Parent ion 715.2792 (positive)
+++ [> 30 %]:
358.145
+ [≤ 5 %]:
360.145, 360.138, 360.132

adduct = [2M+H]+
neutral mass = 357.1372
formula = C16H19N7OS
instrument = Bruker timsTOF Pro 2
collision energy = 40 eV
ccs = 264.3
